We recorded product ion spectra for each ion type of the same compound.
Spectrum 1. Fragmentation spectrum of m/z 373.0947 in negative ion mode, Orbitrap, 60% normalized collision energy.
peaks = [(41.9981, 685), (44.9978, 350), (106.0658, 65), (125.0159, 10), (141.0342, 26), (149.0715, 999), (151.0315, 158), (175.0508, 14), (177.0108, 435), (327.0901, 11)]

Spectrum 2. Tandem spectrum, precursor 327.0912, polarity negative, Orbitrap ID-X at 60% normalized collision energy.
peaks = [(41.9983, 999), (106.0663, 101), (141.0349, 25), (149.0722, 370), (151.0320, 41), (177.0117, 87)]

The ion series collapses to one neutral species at 328.0965 from 373.0947 as [M+HCOO]-, 328.0985 from 327.0912 as [M-H]-.
FORMULA	C18H17ClN2O2
FRAGMENTS	from the [M-H]- precursor, 177.0117 C10H6ClO-; 151.0320 C9H8Cl-; 149.0722 C8H9N2O-; 106.0663 C7H8N-; 41.9983 CNO-
SMILES	Cc1ccc(NC(=O)C2CC2c2ccc(Cl)cc2)cc1C(N)=O
